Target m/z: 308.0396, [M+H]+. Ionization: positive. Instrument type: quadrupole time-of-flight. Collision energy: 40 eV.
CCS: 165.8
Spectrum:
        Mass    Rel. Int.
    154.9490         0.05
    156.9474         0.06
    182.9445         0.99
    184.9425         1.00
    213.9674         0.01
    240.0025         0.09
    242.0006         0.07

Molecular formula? C13H14BrN3O. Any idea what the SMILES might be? O=C(NCCCn1ccnc1)c1ccc(Br)cc1. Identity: 4-bromo-N-[3-(1H-imidazol-1-yl)propyl]benzamide.
